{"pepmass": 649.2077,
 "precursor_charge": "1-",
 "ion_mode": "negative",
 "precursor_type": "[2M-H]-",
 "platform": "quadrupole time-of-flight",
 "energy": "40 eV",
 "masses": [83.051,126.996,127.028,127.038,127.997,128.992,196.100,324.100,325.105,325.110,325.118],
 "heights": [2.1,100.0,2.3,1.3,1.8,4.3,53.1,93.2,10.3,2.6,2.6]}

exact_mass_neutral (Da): 325.1081
Which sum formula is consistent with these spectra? C16H20ClNO4
2D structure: O=C(O)CCCCC(=O)N1CCC(Oc2cccc(Cl)c2)C1
